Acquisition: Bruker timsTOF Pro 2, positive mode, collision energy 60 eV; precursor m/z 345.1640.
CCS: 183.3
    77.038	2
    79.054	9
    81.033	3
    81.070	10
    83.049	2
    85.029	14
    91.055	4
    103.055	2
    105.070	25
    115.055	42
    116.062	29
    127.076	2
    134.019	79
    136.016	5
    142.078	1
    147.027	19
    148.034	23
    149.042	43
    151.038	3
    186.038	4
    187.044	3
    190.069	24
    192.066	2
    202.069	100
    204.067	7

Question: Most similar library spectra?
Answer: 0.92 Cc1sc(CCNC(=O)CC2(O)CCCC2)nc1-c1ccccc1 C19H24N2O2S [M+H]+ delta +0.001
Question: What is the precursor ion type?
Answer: [M+H]+
Question: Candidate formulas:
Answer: C19H24N2O2S (+2.5 ppm), C11H28N4O4S2 (+4.4 ppm), C12H29N2O5PS (+9.4 ppm); 63 CHNOPSFCl formulas within 10 ppm
Question: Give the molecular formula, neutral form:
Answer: C19H24N2O2S
Question: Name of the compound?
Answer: N-[2-(5-methyl-4-phenyl-1,3-thiazol-2-yl)ethyl]-3-(oxolan-2-yl)propanamide
Question: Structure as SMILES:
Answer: O1CCCC1CCC(=O)NCCc1nc(-c2ccccc2)c(C)s1
